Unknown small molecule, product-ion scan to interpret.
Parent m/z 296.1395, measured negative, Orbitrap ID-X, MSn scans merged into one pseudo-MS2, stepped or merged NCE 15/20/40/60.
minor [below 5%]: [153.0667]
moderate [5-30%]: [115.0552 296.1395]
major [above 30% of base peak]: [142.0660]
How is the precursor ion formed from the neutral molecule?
[M-H]-
Identify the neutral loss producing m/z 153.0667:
C10H9N
Best-fit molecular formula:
C17H19N3O2
Structure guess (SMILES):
C1CCCN1C(=O)CNC(=O)Nc1ccc2ccccc2c1
